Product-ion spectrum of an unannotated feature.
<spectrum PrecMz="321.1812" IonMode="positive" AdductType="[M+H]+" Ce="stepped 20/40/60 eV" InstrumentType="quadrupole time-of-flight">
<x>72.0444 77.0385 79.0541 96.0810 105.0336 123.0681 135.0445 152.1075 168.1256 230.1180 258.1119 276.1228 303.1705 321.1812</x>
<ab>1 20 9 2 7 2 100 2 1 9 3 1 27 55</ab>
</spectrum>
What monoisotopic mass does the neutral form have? 320.1736
Give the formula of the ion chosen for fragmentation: C17H25N2O4+
List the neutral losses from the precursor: H2O (water) to 303.1705
MolecularFormula: C17H24N2O4
Can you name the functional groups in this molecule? amide; alcohol; tertiary amine; benzene ring; piperidine
Predicted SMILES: c1(CN2CCCC(O)(CC(=O)N(C)C)C2)cccc2c1OCO2
